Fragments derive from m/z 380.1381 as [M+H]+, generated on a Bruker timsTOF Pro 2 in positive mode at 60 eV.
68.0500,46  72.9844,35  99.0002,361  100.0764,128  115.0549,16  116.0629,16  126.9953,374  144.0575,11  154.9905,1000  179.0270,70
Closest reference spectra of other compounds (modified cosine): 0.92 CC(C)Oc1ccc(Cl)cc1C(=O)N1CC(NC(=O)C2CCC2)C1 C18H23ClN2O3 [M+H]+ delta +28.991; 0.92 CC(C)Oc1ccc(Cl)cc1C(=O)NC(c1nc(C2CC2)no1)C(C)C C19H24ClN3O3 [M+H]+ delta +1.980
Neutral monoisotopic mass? 379.1299
So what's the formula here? C18H22ClN3O4
Proposed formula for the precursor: C18H23ClN3O4+
Annotate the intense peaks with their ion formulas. 179.0270 C10H8ClO+, 154.9905 C7H4ClO2+, 126.9953 C6H4ClO+, 100.0764 C5H10NO+, 99.0002 C5H4Cl+, 68.0500 C4H6N+
How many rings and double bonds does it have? 9
Structural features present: amide, methoxy, benzene ring, pyrrolidine, aryl chloride
Proposed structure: C1C(OC)CC(c2nc(C)no2)N1C(=O)c1cc(Cl)ccc1OC(C)C
